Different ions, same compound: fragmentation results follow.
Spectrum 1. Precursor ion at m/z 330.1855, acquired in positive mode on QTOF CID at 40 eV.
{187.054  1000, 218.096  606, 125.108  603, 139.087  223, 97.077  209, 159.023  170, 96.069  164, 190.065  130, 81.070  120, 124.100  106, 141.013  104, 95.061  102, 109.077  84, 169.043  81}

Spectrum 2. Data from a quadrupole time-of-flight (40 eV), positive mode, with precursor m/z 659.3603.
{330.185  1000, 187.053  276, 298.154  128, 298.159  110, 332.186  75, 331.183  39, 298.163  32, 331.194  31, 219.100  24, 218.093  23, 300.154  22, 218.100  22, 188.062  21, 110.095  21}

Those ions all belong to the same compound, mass 329.1782 from 330.1855 as [M+H]+; 329.1765 from 659.3603 as [2M+H]+.
{"formula": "C15H27N3O3S", "fragments": "from the [2M+H]+ precursor, 330.185 C15H28N3O3S+, 187.053 C7H11N2O2S+", "smiles": "S(=O)(=O)(c1c(C)nn(CC)c1C)N(C)C1CCC(OC)CC1", "name": "1-ethyl-N-(4-methoxycyclohexyl)-N,3,5-trimethyl-1H-pyrazole-4-sulfonamide"}
